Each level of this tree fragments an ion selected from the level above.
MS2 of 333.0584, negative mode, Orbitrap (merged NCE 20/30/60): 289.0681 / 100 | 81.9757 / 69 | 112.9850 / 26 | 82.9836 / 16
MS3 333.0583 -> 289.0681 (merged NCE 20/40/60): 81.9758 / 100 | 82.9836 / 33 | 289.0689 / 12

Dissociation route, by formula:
C12H17N2O5S2- -(CO2)-> C11H17N2O3S2-
Adduct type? [M-H]-
Give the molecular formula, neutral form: C12H18N2O5S2
Annotation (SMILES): CCOCC1CCCN(S(=O)(=O)c2csnc2C(=O)O)C1
